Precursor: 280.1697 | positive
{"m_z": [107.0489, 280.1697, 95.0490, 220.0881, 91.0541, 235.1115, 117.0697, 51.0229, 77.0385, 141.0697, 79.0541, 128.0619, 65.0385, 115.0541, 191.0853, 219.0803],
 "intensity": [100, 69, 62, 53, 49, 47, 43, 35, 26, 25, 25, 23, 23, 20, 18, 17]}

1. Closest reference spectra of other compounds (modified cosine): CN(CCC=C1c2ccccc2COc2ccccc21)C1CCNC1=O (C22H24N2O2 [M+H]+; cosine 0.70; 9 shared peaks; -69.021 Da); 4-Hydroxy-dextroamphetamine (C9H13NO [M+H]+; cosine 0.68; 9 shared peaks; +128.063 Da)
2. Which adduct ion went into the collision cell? [M+H]+
3. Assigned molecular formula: C19H21NO
4. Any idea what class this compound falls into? Organoheterocyclic compounds > Benzoxepines > Dibenzoxepines
5. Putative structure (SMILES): O1Cc2ccccc2C(=CCCN(C)C)c2ccccc21
6. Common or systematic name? doxepin
7. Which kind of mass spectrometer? Orbitrap ID-X, MSn scans merged into one pseudo-MS2
8. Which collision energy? NCE 20/30/40/60 merged
